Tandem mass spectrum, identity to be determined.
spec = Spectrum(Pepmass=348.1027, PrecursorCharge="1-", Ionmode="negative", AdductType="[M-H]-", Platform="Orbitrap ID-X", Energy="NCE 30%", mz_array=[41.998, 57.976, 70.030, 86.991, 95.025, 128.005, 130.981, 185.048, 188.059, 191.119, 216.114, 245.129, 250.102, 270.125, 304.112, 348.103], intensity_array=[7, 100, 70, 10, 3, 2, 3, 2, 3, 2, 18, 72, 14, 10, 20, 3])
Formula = C16H19N3O4S
Smiles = CCCCOc1ccc(C=NNC2=NC(=O)C(CC(=O)O)S2)cc1
